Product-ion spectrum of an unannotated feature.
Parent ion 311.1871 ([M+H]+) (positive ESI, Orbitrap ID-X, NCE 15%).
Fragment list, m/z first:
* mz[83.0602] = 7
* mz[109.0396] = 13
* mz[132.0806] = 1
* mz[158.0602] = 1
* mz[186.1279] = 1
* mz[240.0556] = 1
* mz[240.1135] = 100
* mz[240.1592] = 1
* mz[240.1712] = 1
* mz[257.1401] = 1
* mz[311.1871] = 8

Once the [M+H]+ adduct is accounted for, M = 311.1871 - 1.0073 = 310.1798 Da.
Even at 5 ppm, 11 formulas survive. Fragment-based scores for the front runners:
C10H24ClFN8 +0.6 ppm, 98%
C18H22N4O +1.5 ppm, 98%
C8H20F2N10O +2.8 ppm, 88%
Tie-break: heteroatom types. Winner C18H22N4O (+1.5 ppm, RDBE 10); runner-up C10H24ClFN8 needs more element kinds.
Fragments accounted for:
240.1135 C14H14N3O+, loss of C4H9N
109.0396 C5H5N2O+, loss of C13H18N2
83.0602 C4H7N2+, loss of C14H16N2O
Each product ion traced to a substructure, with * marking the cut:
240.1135 *C1CC1c1ccc(NC(=O)c2cnn(C)c2)cc1
109.0396 *C(=O)c1cnn(C)c1
83.0602 *c1cnn(C)c1
Correct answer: N(CC1CC1)C1CC1c1ccc(NC(=O)c2cnn(C)c2)cc1 with formula C18H22N4O
